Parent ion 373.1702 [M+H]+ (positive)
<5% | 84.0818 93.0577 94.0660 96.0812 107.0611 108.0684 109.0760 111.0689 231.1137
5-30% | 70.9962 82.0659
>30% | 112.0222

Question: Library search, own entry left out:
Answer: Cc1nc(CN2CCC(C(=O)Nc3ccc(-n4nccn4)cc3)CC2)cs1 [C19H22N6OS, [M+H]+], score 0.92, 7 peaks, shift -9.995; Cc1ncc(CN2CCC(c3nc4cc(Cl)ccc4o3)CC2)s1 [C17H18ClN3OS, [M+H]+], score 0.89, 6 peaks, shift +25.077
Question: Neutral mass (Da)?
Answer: 372.1620
Question: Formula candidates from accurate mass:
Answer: C10H25ClN8O5 (-1.9 ppm), C19H24N4O2S (+2.5 ppm), C8H21F5N8O3 (-7.4 ppm), C13H29ClN4O4S (+8.4 ppm); 82 CHNOPSFCl formulas within 10 ppm
Question: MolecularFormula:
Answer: C19H24N4O2S
Question: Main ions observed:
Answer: 112.0222 C5H6NS+, 108.0684 C6H8N2+, 82.0659 C5H8N+
Question: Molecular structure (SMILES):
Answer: CC(=O)Nc1ccc(NC(=O)C2CCN(Cc3csc(C)n3)CC2)cc1
Question: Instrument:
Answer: Bruker timsTOF Pro 2
Question: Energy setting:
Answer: 60 eV
Question: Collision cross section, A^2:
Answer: 198.1
